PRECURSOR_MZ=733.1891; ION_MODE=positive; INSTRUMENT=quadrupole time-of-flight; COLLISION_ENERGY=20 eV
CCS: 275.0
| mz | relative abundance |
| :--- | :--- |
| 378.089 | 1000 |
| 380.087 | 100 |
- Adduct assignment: [2M+Na]+
- Top-ranked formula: C18H17N3O3S
